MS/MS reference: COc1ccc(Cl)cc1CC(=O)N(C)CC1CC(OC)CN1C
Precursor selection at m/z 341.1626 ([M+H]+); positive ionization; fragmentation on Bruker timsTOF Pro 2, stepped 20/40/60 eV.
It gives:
| m/z | rel. int. |
|---|---|
| 81.058 | 2 |
| 94.066 | 5 |
| 96.082 | 16 |
| 125.016 | 12 |
| 128.107 | 43 |
| 155.026 | 9 |
| 159.150 | 4 |
| 309.138 | 5 |
| 341.163 | 100 |
Ion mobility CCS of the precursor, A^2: 176.6
